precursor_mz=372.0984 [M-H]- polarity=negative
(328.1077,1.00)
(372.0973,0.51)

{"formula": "C21H15N3O4", "precursor_ion": "C21H14N3O4-", "class": "Azoles / Triazoles", "smiles": "O=C(O)c1ccc(-n2nc(-c3ccccc3O)nc2-c2ccccc2O)cc1", "name": "Deferasirox", "instrument": "Orbitrap ID-X", "collision_energy": "NCE 20"}
